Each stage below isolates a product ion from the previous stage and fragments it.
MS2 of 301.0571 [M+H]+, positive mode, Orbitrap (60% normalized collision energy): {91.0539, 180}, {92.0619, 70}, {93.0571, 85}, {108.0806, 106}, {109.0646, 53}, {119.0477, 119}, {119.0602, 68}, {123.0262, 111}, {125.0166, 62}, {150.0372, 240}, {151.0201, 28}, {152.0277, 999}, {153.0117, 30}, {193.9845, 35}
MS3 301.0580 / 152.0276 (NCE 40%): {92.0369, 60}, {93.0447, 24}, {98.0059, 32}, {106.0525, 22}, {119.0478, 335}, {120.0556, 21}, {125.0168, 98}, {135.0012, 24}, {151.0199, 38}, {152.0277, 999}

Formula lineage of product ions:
C14H13N4S2+, minus C8H7NS gives C6H6N3S+
Formula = C14H12N4S2
Smiles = Cc1ccc(NC(=S)Nc2ccc3nsnc3c2)cc1
